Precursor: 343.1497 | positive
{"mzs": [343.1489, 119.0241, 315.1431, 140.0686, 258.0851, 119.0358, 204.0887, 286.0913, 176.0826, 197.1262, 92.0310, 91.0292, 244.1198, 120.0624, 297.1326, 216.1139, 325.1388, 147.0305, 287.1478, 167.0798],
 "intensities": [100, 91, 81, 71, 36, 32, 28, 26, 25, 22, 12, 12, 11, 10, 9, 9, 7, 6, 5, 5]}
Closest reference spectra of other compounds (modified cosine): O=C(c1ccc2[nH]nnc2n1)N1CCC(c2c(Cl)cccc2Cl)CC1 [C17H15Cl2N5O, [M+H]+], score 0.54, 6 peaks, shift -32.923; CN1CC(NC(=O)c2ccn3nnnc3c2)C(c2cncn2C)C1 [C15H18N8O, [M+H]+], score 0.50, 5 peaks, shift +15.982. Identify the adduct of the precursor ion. [M+H]+. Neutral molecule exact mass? 342.1416. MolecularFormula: C14H17F3N6O. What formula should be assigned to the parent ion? C14H18F3N6O+. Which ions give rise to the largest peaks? 325.1388 C14H16F3N6+; 286.0913 C11H11F3N5O+; 244.1198 C12H14N5O+; 204.0887 C9H10N5O+; 197.1262 C8H16F3N2+; 140.0686 C5H9F3N+; 120.0624 C5H8F2N+; 92.0310 C3H4F2N+. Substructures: amide, tertiary amine, pyridine, piperazine, trifluoromethyl. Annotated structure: CC1CN(C(=O)c2ccc3[nH]nnc3n2)CC(C)N1CC(F)(F)F. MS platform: Bruker timsTOF Pro 2. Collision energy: stepped 20/40/60 eV. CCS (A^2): 170.1.
